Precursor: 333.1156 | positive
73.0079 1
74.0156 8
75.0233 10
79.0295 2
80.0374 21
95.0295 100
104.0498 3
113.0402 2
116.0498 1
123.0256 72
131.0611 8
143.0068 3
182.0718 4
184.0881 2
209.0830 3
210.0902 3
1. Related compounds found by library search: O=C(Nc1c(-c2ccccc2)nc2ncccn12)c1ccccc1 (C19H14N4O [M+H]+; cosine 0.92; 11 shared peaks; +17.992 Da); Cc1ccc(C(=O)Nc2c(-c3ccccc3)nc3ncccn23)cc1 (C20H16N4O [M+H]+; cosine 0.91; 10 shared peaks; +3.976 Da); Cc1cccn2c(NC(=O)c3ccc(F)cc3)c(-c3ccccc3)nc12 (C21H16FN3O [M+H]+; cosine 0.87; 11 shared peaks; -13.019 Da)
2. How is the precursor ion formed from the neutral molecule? [M+H]+
3. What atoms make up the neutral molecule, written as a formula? C19H13FN4O
4. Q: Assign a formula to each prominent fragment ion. 123.0256 C7H4FO+, 95.0295 C6H4F+, 75.0233 C6H3+
5. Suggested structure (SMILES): O=C(Nc1c(-c2ccccc2)nc2ncccn12)c1ccc(F)cc1
6. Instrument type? Bruker timsTOF Pro 2
7. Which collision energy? 60 eV
8. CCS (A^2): 177.9
